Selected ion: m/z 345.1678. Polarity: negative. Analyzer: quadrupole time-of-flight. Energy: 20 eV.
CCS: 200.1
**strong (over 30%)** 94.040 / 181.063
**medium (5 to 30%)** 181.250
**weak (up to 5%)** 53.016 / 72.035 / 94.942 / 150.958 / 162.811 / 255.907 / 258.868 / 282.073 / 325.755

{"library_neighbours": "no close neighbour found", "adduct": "[M-H]-", "neutral_mass": "346.1753", "candidate_formulas": "C16H22N6O3 (-0.8 ppm), C15H29ClF2O4 (+8.2 ppm), C14H29F2O5P (+8.7 ppm); 50 CHNOPSFCl formulas within 10 ppm", "formula": "C16H22N6O3", "fragments": "94.040 C4H4N3-", "rdbe": "9", "groups": "urea", "smiles": "CC(C)c1noc(C(NC(=O)Nc2cccnn2)C2CCOCC2)n1"}
